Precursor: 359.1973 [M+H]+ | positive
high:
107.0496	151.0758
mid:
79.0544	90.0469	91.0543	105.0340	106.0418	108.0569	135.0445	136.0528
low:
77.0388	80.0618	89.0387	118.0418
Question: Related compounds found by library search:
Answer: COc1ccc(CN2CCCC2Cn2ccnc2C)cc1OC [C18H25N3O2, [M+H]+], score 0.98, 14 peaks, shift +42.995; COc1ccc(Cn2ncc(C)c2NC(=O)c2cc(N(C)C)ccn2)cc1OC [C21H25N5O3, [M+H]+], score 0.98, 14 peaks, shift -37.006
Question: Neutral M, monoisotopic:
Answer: 358.1893
Question: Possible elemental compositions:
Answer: C20H26N2O4 (+2.1 ppm), C11H31N6O3PS (-4.4 ppm), C13H31N2O7P (+8.8 ppm), C16H22N8O2 (+9.6 ppm); 54 CHNOPSFCl formulas within 10 ppm
Question: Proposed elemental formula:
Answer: C20H26N2O4
Question: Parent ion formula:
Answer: C20H27N2O4+
Question: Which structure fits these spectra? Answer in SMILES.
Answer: COc1ccc(CN2CC(OC)CC2COc2cccnc2)cc1OC
Question: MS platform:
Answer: Bruker timsTOF Pro 2
Question: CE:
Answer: 60 eV
Question: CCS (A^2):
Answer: 186.3
